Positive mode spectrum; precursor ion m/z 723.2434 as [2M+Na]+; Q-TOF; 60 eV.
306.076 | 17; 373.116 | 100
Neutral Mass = 350.1267
Formula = C20H18N2O4
Precursor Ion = C40H36N4NaO8+
Fragments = 373.116 C20H18N2NaO4+, 306.076 C18H12NO4+
Smiles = CCNC(=O)c1cccc(CNC(=O)c2cc3ccccc3c(=O)o2)c1
